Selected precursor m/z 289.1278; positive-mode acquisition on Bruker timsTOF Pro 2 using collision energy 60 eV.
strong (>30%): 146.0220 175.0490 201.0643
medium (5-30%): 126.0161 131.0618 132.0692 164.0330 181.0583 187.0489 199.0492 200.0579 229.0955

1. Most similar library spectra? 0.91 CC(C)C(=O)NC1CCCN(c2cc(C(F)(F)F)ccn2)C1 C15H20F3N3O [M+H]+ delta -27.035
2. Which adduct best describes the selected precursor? [M+H]+
3. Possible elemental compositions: C12H15F3N4O (+2.5 ppm), C10H20F3N2O2P (-3.2 ppm), C12H23F3S2 (+4.2 ppm), C17H20O2S (+7.4 ppm); 31 CHNOPSFCl formulas within 10 ppm
4. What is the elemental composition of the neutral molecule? C12H15F3N4O
5. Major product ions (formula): 201.0643 C9H8F3N2+, 199.0492 C9H6F3N2+, 187.0489 C8H6F3N2+, 175.0490 C7H6F3N2+, 146.0220 C6H3F3N+
6. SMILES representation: NC(=O)N1CCCC(Nc2ccc(C(F)(F)F)cn2)C1
